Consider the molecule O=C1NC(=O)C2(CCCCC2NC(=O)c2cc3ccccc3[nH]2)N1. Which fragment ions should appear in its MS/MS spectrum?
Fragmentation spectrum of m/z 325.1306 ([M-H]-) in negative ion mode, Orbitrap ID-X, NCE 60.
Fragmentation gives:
strong (>30%): 41.9981 116.0500 141.0452
medium (5-30%): 159.0557 165.0663 236.1186 254.1292
weak (<5%): 98.0116 115.0422 137.0714 182.0929 208.0873
